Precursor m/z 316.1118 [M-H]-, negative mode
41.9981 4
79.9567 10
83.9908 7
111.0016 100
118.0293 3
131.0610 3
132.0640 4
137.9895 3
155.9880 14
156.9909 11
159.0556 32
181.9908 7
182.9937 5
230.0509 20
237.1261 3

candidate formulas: C13H17F2N3O4 (+1.1 ppm), C16H19N3O2S (-2.3 ppm), C10H18F3N3O5 (-2.5 ppm), C9H19N9S2 (-4.4 ppm); 24 CHNOPSFCl formulas within 5 ppm
formula: C16H19N3O2S
fragments: 230.0509 C12H10N2OS-; 111.0016 C4H3N2S-; 83.9908 C3H2NS-
diagnostic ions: 41.9981 = cyanate
name: 3-methyl-N-[5-(4-morpholinylmethyl)-1,3-thiazol-2-yl]benzamide
smiles: Cc1cccc(C(=O)Nc2ncc(CN3CCOCC3)s2)c1
instrument: Orbitrap ID-X
collision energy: NCE 60%
